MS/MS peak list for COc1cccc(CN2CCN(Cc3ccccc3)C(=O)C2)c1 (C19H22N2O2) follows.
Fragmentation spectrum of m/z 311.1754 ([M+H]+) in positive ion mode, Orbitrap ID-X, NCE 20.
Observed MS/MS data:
> 30 %:
121.0647 [C8H9O+] 283.1808 [C18H23N2O+]
5–30 %:
91.0542 [C7H7+] 178.1227 [C11H16NO+] 189.1022 [C11H13N2O+] 211.1119 311.1754 [C19H23N2O2+]
≤ 5 %:
101.0708 [C4H9N2O+] 134.0964 [C9H12N+] 148.1120 [C10H14N+] 161.1073 [C10H13N2+] 219.1129 [C12H15N2O2+]
